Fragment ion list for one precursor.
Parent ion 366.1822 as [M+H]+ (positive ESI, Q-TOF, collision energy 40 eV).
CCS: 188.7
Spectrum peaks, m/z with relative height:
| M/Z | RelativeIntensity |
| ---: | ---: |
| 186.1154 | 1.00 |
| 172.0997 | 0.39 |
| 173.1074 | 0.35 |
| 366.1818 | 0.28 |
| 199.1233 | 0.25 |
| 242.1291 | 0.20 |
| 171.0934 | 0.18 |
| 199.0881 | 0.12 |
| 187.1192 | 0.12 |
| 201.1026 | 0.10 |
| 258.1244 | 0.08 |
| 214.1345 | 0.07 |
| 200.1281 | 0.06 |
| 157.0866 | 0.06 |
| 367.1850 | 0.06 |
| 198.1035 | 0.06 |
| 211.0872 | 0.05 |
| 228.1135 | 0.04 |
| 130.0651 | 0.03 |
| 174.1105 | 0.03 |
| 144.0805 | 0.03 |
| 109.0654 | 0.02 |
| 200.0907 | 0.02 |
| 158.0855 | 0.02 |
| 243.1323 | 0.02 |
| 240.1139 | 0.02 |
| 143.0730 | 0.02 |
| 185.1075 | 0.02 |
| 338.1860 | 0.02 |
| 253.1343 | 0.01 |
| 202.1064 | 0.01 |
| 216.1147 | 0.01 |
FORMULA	C21H23N3O3
SMILES	Cc1ccc(C2COCCN2C(=O)c2cc(N(C)C)nc3ccccc23)o1
